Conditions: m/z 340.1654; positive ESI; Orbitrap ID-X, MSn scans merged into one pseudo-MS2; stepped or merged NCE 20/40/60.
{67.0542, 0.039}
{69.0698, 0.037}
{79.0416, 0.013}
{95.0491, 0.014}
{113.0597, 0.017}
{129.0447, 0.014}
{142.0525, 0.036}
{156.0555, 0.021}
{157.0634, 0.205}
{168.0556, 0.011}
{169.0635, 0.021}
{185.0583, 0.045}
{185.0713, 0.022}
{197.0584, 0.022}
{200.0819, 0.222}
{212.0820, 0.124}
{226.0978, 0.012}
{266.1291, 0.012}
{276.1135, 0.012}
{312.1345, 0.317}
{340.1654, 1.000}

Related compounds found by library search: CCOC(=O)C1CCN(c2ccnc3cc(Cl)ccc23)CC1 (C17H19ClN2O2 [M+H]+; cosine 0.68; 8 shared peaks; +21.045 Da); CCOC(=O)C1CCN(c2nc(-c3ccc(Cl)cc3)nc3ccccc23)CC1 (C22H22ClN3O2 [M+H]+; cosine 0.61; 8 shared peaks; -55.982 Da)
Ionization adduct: [M+H]+
Formulas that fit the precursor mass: C17H23F2N3S (+0.1 ppm), C19H21N3O3 (-0.5 ppm), C13H22N7O2P (+2.5 ppm); 21 CHNOPSFCl formulas within 5 ppm
Predicted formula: C19H21N3O3
Determine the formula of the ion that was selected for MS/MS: C19H22N3O3+
Rings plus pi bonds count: 11
Output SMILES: CCOC(=O)C1CCN(c2c(C#N)cnc3cc(OC)ccc23)CC1
